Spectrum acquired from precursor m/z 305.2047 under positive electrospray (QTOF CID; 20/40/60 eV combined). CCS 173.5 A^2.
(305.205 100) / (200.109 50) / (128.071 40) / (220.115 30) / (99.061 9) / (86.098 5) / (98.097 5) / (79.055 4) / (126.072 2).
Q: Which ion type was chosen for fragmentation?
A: [M+H]+
Q: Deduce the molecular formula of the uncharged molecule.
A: C15H26F2N2O2
Q: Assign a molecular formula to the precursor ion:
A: C15H27F2N2O2+
Q: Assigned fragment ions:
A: 220.115 C10H16F2NO2+; 200.109 C10H15FNO2+; 128.071 C6H10NO2+; 99.061 C6H8F+; 98.097 C6H12N+; 86.098 C5H12N+
Q: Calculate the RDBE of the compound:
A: 3
Q: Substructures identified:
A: amide; alcohol; tertiary amine; piperidine
Q: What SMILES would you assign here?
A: FC1(F)CCC(C(=O)NC(CO)CN2CCCCC2)CC1
